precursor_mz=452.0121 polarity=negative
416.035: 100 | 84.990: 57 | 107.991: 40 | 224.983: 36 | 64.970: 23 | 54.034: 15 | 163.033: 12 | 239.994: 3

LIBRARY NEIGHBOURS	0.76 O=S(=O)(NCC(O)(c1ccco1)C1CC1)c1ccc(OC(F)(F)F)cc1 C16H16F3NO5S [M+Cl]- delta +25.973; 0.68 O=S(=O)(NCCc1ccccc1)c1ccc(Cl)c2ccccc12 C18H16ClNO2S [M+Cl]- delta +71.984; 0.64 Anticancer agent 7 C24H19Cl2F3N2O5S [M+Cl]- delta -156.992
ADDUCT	[M+Cl]-
FORMULA	C16H14F3N3O3S2
GROUPS	sulfonamide, benzene ring, thiophene, pyrazole, trifluoromethyl
SMILES	Cn1nc(-c2cccs2)cc1CNS(=O)(=O)c1ccc(OC(F)(F)F)cc1
INSTRUMENT	Orbitrap ID-X
COLLISION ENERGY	merged NCE 15/20/60
